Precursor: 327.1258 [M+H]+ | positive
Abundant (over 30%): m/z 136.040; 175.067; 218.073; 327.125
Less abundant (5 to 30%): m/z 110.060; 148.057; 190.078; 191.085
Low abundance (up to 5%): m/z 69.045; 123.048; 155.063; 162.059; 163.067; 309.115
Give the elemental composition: C17H15FN4O2. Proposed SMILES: Cn1cccc(C(=O)NCc2ccc(-n3ccnc3)c(F)c2)c1=O. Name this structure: N-{[3-fluoro-4-(1H-imidazol-1-yl)phenyl]methyl}-1-methyl-2-oxo-1,2-dihydropyridine-3-carboxamide. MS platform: Bruker timsTOF Pro 2. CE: 40 eV. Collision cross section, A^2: 185.8.
